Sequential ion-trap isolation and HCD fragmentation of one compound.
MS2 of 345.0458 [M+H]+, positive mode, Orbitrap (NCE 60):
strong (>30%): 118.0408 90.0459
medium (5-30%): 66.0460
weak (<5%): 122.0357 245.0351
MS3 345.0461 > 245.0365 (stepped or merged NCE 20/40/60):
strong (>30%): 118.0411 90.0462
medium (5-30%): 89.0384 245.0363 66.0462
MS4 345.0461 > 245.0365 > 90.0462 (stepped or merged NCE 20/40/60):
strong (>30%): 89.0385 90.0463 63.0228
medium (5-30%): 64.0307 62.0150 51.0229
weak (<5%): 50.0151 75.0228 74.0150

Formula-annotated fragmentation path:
C17H14ClN2O2S+ -(C3H4N2S)-> C14H10ClO2+ -(C7H4ClO2)-> C7H6+
Empirical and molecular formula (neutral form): C17H13ClN2O2S. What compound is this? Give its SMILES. c1(COc2ccc(Cl)cc2)ccc(C(=O)Nc2nccs2)cc1.
